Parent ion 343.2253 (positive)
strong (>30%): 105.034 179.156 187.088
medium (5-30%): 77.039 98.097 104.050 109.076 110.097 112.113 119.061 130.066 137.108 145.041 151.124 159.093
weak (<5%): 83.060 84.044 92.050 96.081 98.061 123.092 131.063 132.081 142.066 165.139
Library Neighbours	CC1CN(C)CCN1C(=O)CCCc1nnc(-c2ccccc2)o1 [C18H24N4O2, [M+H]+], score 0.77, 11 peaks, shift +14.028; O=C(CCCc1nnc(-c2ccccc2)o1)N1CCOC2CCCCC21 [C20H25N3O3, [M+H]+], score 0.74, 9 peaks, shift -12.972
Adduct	[M+H]+
Candidate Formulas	C18H26N6O (+3.5 ppm), C14H32ClFN4O2 (-5.1 ppm), C23H28F2 (+6.2 ppm); 25 CHNOPSFCl formulas within 10 ppm
Formula	C18H26N6O
Fragments	179.156 C11H19N2+; 151.124 C9H15N2+; 119.061 C7H7N2+; 112.113 C7H14N+; 105.034 C7H5O+; 104.050 C7H6N+; 98.097 C6H12N+; 77.039 C6H5+
Rdbe	9
Groups	amide; primary amine; benzene ring; piperidine
Smiles	CC1CCCN(C(=O)CCCn2nnc(-c3ccccc3)n2)C1CN
Name	1-[2-(aminomethyl)-3-methylpiperidin-1-yl]-4-(5-phenyl-2H-1,2,3,4-tetrazol-2-yl)butan-1-one
Instrument	Bruker timsTOF Pro 2
Collision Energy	60 eV
Ccs	176.7
